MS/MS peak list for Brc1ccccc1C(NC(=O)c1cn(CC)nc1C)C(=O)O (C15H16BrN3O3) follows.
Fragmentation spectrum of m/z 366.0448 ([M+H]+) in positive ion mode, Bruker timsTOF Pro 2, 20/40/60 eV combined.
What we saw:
large (over 30%): 366.0452 [C15H17BrN3O3+]. medium (5 to 30%): 96.0447; 109.0399 [C5H5N2O+]; 111.0921 [C6H11N2+]; 134.0370 [C6H4N3O+]; 137.0715 [C7H9N2O+]; 168.9650 [C7H6Br+]; 320.0404 [C14H15BrN3O+]. small (up to 5%): 78.0458 [C6H6+]; 83.0604 [C4H7N2+]; 154.0981 [C7H12N3O+]; 183.9763 [C7H7BrN+]; 209.9565 [C8H5BrNO+].
